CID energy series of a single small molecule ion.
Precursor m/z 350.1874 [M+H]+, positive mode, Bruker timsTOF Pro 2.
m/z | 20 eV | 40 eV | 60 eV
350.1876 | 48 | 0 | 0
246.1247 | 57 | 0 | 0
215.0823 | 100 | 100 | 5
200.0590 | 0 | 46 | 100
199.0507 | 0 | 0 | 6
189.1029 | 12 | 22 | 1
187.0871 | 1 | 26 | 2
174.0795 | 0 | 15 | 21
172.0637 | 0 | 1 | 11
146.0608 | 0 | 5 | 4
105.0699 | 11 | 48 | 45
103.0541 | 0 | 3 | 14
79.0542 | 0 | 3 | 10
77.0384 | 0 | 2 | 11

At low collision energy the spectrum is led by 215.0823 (C12H11N2O2+); at high energy, 200.0590 (C11H8N2O2+) takes over.
What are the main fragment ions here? 246.1247 C13H16N3O2+; 215.0823 C12H11N2O2+; 200.0590 C11H8N2O2+; 189.1029 C11H13N2O+; 187.0871 C11H11N2O+; 174.0795 C10H10N2O+; 172.0637 C10H8N2O+; 105.0699 C8H9+
Elemental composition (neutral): C21H23N3O2
Tentative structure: COc1ccccc1-c1nn(C)cc1C(=O)N(C)C(C)c1ccccc1
Identify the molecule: 3-(2-methoxyphenyl)-N,1-dimethyl-N-(1-phenylethyl)-1H-pyrazole-4-carboxamide
